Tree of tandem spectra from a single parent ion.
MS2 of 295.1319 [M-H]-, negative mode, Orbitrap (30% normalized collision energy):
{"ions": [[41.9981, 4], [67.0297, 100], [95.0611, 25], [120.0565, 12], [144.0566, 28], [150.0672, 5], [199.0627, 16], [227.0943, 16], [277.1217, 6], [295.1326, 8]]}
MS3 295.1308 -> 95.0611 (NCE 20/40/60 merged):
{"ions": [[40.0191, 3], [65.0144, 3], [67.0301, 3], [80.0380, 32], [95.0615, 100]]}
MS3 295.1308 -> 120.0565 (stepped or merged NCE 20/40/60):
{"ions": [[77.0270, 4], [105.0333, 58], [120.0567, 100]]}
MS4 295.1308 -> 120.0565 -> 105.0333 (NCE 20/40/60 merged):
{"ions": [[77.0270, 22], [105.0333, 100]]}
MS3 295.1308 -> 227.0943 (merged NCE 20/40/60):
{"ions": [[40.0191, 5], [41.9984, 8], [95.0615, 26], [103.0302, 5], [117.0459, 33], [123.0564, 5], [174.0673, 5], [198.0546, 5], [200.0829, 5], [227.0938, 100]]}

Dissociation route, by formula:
C15H15N6O- -(C10H8N4O)-> C5H7N2-
C15H15N6O- -(C9H9N3O)-> C6H6N3- -(CH3)-> C5H3N3-
C15H15N6O- -(C3H4N2)-> C12H11N4O-
Q: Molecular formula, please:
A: C15H16N6O
Q: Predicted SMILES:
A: CCc1cc(C(=O)NCc2cccnc2-n2ccnc2)n[nH]1
